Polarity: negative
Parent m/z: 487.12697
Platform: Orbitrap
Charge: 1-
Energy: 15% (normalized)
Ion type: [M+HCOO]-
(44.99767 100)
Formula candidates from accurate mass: C18H24Cl2N6O3 (+0.2 ppm), C19H21F3N4O3S (+0.3 ppm), C20H27Cl2F3O3 (-0.4 ppm), C12H24ClF4N6O3P (+3.5 ppm); 136 CHNOPSFCl formulas within 5 ppm
Give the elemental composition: C19H21F3N4O3S
What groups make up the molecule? lactam; aniline nitrogen; sulfonamide; benzene ring; piperazine; trifluoromethyl
Title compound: 8-({4-[3-(TRIFLUOROMETHYL)PHENYL]PIPERAZIN-1-YL}SULFONYL)-1H,2H,3H,4H,5H-PYRROLO[1,2-A][1,4]DIAZEPIN-1-ONE
Compound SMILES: O=C1NCCCn2cc(S(=O)(=O)N3CCN(c4cccc(C(F)(F)F)c4)CC3)cc21
